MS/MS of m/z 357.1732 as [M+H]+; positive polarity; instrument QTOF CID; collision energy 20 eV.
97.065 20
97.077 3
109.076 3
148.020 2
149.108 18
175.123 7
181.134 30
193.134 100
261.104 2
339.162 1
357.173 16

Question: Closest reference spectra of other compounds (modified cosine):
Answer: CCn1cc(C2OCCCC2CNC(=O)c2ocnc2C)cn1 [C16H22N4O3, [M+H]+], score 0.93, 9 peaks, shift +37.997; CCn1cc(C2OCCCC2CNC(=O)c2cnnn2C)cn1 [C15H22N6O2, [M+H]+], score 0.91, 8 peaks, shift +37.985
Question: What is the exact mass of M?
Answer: 356.1649
Question: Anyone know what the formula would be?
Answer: C19H21FN4O2
Question: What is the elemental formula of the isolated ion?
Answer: C19H22FN4O2+
Question: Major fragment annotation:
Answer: 193.134 C11H17N2O+, 181.134 C10H17N2O+, 97.065 C6H9O+
Question: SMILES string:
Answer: CCn1cc(C2OCCCC2CNC(=O)c2ccc(F)c(C#N)c2)cn1
